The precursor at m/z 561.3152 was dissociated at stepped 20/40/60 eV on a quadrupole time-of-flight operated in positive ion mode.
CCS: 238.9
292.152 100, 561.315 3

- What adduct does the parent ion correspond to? [2M+Na]+
- Mass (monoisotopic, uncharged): 269.1627
- Deduce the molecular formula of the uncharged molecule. C14H23NO4
